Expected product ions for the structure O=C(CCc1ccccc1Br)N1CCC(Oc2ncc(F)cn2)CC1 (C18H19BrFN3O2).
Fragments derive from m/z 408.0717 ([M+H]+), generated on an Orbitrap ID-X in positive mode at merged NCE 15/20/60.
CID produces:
strong (>30%): 84.0804 294.0490
medium (5-30%): 55.0539 56.0492 104.0617 115.0299 182.9804 408.0717
weak (<5%): 67.0539 168.9647
